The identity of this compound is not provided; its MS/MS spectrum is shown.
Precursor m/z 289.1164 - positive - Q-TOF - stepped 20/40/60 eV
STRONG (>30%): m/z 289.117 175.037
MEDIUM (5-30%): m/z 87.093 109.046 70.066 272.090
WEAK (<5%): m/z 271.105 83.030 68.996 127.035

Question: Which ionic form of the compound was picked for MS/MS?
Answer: [M+H]+
Question: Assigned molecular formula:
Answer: C13H15F3N2O2
Question: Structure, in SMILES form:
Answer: NC1CCN(C(=O)Cc2ccc(OC(F)(F)F)cc2)C1
